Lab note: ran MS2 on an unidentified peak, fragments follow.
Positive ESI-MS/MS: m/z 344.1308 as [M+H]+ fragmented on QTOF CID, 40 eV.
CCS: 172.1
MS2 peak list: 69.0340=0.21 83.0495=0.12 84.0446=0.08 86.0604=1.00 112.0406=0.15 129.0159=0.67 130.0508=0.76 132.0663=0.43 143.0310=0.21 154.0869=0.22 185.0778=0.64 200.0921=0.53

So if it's [M+H]+, the molecule itself is 344.1308 - 1.0073 = 343.1235 Da.
formula_candidates=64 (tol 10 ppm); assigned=C16H19F2NO5; error=+1.1 ppm; rdbe=7
Fragment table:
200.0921 C9H14NO4+, loss of C7H6F2O
185.0778 C10H11F2O+, loss of C6H9NO4
130.0508 C5H8NO3+, loss of C11H12F2O2
129.0159 C6H3F2O+, loss of C10H17NO4
86.0604 C4H8NO+, loss of C12H12F2O4
Interpreted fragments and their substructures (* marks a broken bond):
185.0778 *C(Oc1ccc(F)cc1F)C(C)C
130.0508 *N1CCOC(C(=O)O)C1
129.0159 *Oc1ccc(F)cc1F
86.0604 *C1CN(*)CCO1
Final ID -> O1CCN(C(=O)C(Oc2ccc(F)cc2F)C(C)C)CC1C(=O)O | C16H19F2NO5
